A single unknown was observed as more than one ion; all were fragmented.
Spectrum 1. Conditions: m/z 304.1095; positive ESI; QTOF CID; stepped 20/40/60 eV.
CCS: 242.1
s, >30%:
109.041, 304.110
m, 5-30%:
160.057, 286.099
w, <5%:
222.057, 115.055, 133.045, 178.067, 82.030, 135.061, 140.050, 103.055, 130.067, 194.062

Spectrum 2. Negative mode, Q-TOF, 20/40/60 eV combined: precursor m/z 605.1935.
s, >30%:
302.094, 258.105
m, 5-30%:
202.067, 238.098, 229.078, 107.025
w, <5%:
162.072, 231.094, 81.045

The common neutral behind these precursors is 303.1022 from 304.1095 as [M+H]+, 303.1004 from 605.1935 as [2M-H]-.
Identify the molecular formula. C15H14FN3O3
Label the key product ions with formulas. from the [M+H]+ precursor, 286.099 C15H13FN3O2+; 222.057 C11H9FNO3+; 178.067 C10H9FNO+; 160.057 C10H7FN+; 133.045 C9H6F+
What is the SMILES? Cn1cc(C(=O)N2CCc3cc(F)c(C(=O)O)cc3C2)cn1
